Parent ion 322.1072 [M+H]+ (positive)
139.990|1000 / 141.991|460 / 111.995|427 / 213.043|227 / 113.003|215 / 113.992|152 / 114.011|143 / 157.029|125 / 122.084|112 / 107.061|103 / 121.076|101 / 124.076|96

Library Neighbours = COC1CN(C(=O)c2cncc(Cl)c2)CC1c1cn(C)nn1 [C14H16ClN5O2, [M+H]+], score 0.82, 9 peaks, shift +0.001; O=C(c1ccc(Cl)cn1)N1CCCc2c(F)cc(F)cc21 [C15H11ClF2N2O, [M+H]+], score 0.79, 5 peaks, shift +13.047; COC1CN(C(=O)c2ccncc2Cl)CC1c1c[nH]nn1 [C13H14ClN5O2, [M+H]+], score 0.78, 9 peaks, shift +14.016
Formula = C14H16ClN5O2
Fragments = 213.043 C9H10ClN2O2+, 139.990 C6H3ClNO+, 122.084 C7H10N2+, 114.011 C5H5ClN+, 111.995 C5H3ClN+
Smiles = COC1CN(C(=O)c2ccncc2Cl)CC1c1cn(C)nn1
Instrument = Bruker timsTOF Pro 2
Collision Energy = 40 eV
Ccs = 168.7
